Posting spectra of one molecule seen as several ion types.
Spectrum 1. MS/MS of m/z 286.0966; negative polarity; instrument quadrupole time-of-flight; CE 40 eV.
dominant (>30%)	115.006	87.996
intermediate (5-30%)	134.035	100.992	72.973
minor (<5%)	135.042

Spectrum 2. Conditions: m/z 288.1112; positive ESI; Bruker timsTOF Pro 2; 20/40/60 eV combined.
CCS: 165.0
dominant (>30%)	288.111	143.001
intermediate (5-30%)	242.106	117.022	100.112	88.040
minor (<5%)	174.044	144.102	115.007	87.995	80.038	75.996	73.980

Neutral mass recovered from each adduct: 287.1039 from 286.0966 as [M-H]-; 287.1039 from 288.1112 as [M+H]+.
formula	C12H18ClN3O3
fragments	from the [M+H]+ precursor, 242.106 C11H17ClN3O+, 143.001 C5H4ClN2O+, 117.022 C4H6ClN2+, 100.112 C6H14N+, 88.040 C3H6NO2+
smiles	CC(C)CC(C(=O)O)N(C)C(=O)c1c(Cl)cnn1C
name	(2S)-2-[1-(4-chloro-1-methyl-1H-pyrazol-5-yl)-N-methylformamido]-4-methylpentanoic acid
